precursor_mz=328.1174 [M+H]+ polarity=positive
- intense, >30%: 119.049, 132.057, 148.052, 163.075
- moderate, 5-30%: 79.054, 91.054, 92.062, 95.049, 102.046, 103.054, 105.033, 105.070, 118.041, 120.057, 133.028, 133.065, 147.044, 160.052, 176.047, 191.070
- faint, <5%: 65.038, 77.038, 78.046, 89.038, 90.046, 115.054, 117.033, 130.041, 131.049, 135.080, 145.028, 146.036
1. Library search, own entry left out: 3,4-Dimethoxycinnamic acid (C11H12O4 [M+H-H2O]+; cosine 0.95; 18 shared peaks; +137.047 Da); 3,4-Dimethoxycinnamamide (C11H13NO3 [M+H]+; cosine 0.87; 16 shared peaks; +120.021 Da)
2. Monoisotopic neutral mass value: 327.1107
3. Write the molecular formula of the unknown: C18H17NO5
4. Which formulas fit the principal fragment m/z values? 191.070 C11H11O3+, 163.075 C10H11O2+, 148.052 C9H8O2+, 133.028 C8H5O2+, 132.057 C9H8O+, 119.049 C8H7O+, 103.054 C8H7+, 91.054 C7H7+
5. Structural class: Phenylpropanoids and polyketides > Cinnamic acids and derivatives > Cinnamic acid amides
6. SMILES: COc1ccc(C=CC(=O)Nc2ccccc2C(=O)O)cc1OC
7. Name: tranilast
8. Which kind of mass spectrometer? Orbitrap ID-X
9. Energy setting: NCE 60
